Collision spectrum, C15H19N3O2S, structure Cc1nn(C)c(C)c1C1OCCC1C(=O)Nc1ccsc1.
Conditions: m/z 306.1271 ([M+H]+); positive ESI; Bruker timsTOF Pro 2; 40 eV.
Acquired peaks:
INTENSE (> 30 %) | 98.0065 100.0222 111.0925 126.0016 181.1348
MODERATE (5–30 %) | 123.0927 163.1238 178.0330
